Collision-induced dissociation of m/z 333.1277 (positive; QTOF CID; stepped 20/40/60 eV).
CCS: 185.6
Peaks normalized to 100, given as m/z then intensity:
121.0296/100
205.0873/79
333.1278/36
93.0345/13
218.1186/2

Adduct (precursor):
[M+H]+
Assign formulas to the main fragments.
205.0873 C12H13O3+, 121.0296 C7H5O2+, 93.0345 C6H5O+
Give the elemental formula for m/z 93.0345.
C6H5O+
Which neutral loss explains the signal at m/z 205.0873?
C5H8N2S
Formula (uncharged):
C17H20N2O3S
Identify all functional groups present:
amide; benzene ring; thiazole
Molecular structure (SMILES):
Cc1csc(N(C)C(=O)c2ccc(OC3CCOCC3)cc2)n1
Which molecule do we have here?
N-methyl-N-(4-methyl-1,3-thiazol-2-yl)-4-(oxan-4-yloxy)benzamide
